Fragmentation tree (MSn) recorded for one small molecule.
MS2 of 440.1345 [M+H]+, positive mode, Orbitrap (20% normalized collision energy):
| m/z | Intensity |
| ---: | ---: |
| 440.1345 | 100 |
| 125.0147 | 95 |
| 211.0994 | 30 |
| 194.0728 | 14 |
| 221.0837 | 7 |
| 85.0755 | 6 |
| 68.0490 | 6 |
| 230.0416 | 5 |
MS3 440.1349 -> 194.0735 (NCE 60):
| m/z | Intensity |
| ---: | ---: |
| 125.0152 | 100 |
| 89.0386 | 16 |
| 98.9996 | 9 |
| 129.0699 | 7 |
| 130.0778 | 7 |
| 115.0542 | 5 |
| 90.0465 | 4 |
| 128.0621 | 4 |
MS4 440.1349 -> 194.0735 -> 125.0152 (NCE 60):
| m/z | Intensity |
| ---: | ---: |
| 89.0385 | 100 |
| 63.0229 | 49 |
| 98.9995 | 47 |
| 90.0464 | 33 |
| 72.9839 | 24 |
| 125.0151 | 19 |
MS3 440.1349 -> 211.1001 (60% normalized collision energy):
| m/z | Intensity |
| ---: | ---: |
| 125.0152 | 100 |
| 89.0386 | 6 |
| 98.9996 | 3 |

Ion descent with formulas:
C21H22ClF3N3O2+ -(C10H6F3NO2)-> C11H16ClN2+
- What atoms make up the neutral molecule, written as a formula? C21H21ClF3N3O2
- Compound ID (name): CCR2 antagonist 4
- Proposed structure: FC(F)(F)c1cccc(C(=O)NCC(=O)NC2CCN(Cc3ccc(Cl)cc3)C2)c1
